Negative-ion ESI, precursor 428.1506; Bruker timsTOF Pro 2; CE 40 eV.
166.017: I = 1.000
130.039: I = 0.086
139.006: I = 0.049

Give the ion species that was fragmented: [M+HCOO]-. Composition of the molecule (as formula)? C20H22ClN5O. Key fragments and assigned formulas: 166.017 C7H5ClN3-, 130.039 C7H4N3-. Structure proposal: Cc1ccc(CC2CN(C(=O)NCCc3cnc4c(Cl)cnn4c3)C2)cc1.
